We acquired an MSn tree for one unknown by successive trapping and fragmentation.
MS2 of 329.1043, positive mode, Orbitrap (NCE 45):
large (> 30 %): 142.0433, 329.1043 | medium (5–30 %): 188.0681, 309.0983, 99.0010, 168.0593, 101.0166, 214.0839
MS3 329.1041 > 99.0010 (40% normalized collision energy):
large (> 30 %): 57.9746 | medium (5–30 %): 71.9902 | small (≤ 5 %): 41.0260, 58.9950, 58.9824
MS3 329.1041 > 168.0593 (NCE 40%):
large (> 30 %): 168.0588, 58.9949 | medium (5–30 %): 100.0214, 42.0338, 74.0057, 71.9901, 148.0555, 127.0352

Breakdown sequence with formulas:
C14H16F3N4S+ -(C11H13F3N2)-> C3H3N2S+
C14H16F3N4S+ -(C7H6F3N)-> C7H10N3S+
{"adduct": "[M+H]+", "formula": "C14H15F3N4S", "name": "1-(5-methyl-1,3,4-thiadiazol-2-yl)-4-[3-(trifluoromethyl)phenyl]piperazine", "smiles": "Cc1nnc(N2CCN(c3cccc(C(F)(F)F)c3)CC2)s1"}
